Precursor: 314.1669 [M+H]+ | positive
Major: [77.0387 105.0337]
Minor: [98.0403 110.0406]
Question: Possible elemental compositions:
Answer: C12H28ClN3O2S (+1.7 ppm), C18H20FN3O (+1.9 ppm), C12H25ClFN3O3 (+8.9 ppm), C15H24FN3OS (-8.9 ppm); 27 CHNOPSFCl formulas within 10 ppm
Question: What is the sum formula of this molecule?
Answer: C18H20FN3O
Question: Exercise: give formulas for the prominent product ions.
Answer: 110.0406 C6H5FN+, 105.0337 C7H5O+, 77.0387 C6H5+
Question: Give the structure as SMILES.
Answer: O=C(c1ccccc1)N1CCCN(Cc2ccncc2F)CC1
Question: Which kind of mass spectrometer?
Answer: Bruker timsTOF Pro 2
Question: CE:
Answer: 60 eV
Question: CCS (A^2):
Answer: 170.3
